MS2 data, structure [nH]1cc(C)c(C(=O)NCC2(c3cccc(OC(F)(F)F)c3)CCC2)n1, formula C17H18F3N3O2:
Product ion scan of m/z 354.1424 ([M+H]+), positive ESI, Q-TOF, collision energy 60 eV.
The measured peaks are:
strong (>30%): 175.037 109.041
medium (5-30%): 83.030
weak (<5%): 115.055 81.045 68.996
CCS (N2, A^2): 175.5
